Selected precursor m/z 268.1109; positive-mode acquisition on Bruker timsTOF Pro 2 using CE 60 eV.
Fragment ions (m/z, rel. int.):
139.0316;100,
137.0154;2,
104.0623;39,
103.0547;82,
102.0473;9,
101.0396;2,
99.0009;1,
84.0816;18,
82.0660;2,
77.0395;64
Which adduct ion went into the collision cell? [M+H]+
Looking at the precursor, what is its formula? C14H19ClNO2+
Structurally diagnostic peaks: 84.0816 = tetrahydropyridinium (piperidine type), 77.0395 = phenyl
Chemical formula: C14H18ClNO2
Give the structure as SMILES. Cc1cccc(Cl)c1CC(=O)N1CCCC(O)C1
